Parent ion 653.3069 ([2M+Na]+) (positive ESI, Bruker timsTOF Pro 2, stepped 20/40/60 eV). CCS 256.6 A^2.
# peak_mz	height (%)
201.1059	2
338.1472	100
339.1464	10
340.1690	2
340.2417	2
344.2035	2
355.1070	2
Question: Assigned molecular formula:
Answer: C17H21N3O3
